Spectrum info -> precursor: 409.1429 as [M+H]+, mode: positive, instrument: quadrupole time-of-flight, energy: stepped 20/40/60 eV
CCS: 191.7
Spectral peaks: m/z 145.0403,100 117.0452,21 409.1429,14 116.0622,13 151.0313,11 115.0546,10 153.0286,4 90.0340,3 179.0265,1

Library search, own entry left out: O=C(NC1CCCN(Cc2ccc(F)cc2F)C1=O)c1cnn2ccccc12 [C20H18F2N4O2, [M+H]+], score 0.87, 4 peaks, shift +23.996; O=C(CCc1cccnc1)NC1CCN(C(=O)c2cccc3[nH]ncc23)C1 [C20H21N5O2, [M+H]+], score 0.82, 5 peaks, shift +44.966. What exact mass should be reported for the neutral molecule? 408.1353. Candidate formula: C22H21ClN4O2. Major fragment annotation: 145.0403 C8H5N2O+, 117.0452 C7H5N2+, 116.0622 C9H8+. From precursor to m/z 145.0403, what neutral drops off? C14H17ClN2O. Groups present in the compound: amide; benzene ring; piperazine; imidazole; aryl chloride. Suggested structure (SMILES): O=C(c1ccc2[nH]cnc2c1)N1CCN(C(=O)C2(c3cccc(Cl)c3)CC2)CC1.
